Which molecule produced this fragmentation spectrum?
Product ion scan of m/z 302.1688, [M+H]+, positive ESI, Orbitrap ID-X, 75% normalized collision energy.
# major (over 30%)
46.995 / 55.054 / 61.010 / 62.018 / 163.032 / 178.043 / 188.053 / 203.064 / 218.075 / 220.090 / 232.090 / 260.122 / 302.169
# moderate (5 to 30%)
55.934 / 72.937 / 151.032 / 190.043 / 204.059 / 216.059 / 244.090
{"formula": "C17H23N3S", "smiles": "CC1CCc2c(sc3ncnc(N4CCCCCC4)c23)C1"}
